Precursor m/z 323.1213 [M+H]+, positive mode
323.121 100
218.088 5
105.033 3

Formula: C19H18N2OS
Fragments: 218.088 C12H14N2S+; 105.033 C7H5O+
Diagnostic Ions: 105.033 = benzoyl
Name: 1-methyl-3-[(2-oxo-2-phenylethyl)sulfanyl]-5,6,7,8-tetrahydro-4-isoquinolinecarbonitrile
Smiles: Cc1nc(SCC(=O)c2ccccc2)c(C#N)c2c1CCCC2
Instrument: Orbitrap ID-X
Collision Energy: NCE 20%
